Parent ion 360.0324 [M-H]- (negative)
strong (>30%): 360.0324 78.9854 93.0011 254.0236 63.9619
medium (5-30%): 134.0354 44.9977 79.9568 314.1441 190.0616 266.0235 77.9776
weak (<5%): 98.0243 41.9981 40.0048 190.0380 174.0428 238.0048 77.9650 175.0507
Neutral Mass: 361.0402
Candidate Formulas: C12H15N3O6S2 (-1.5 ppm), C10H15ClF2N3O5P (-2.5 ppm), C23H8ClN3 (-2.8 ppm), C12H12FN3O7S (+4.6 ppm), C10H7ClF3N9O (-4.8 ppm); 65 CHNOPSFCl formulas within 5 ppm
Formula: C12H15N3O6S2
Fragments: 254.0236 C9H8N3O4S-; 93.0011 C2H5O2S-; 79.9568 O3S-; 78.9854 CH3O2S-; 63.9619 O2S-
Diagnostic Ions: 41.9981 = cyanate
Rdbe: 7
Groups: imide; sulfone; sulfonamide; pyridine
Smiles: CS(=O)(=O)CCNS(=O)(=O)c1ccc(N2C(=O)CCC2=O)nc1
Instrument: Orbitrap ID-X
Collision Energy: NCE 20/30/60 merged
